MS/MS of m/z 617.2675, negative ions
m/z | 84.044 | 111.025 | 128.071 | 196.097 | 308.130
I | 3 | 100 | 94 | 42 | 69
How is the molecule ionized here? [2M-H]-. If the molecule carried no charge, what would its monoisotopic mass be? 309.1376. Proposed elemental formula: C16H20FNO4. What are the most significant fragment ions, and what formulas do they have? 308.130 C16H19FNO4-, 196.097 C10H14NO3-, 128.071 C6H10NO2-, 84.044 C4H6NO-. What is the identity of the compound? 1-[4-(4-fluorophenoxy)butanoyl]-3-methylpyrrolidine-3-carboxylic acid. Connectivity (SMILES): CC1(C(=O)O)CCN(C(=O)CCCOc2ccc(F)cc2)C1. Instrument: Bruker timsTOF Pro 2. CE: 60 eV. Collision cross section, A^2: 243.4.
